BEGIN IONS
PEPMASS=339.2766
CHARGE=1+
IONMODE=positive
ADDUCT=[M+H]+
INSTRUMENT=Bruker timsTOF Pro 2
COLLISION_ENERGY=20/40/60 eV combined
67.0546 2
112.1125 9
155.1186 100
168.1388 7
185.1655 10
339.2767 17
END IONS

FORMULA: C18H34N4O2
SMILES: CN(C)C1CCC(NC(=O)NCCNC(=O)CC2CCCCC2)C1
NAME: 2-cyclohexyl-N-[2-({[(1R,3S)-3-(dimethylamino)cyclopentyl]carbamoyl}amino)ethyl]acetamide
